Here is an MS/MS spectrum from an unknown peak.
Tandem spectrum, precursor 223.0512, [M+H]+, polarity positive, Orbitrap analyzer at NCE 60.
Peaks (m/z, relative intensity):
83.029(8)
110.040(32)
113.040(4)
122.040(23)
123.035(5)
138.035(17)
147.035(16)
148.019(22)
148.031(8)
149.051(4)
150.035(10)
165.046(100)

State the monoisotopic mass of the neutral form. 222.0441. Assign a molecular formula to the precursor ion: C10H8FN2O3+. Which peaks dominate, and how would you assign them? 165.046 C8H6FN2O+, 148.019 C8H3FNO+, 147.035 C8H4FN2+. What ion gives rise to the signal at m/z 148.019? C8H3FNO+. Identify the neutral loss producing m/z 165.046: C2H2O2. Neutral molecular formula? C10H7FN2O3. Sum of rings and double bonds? 8. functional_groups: carboxylic acid, benzene ring, pyrimidine, aryl fluoride. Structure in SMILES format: O=C(O)Cn1cnc2ccc(F)cc2c1=O.
